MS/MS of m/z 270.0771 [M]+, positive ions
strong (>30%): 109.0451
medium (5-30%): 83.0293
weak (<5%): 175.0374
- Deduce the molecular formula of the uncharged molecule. C12H15ClN2O3
- Can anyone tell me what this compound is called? 5-[(tert-butylcarbamoyl)amino]-2-chlorobenzoic acid
- Resolved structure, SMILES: CC(C)(C)NC(=O)Nc1ccc(Cl)c(C(=O)O)c1
- Instrument: Orbitrap ID-X
- Which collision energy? 60% (normalized)
